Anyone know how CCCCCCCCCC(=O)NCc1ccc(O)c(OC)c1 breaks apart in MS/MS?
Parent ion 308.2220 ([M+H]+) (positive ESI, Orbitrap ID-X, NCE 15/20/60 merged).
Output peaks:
strong (>30%): 137.059
medium (5-30%): 122.036 155.143
weak (<5%): 94.041 184.170 308.223
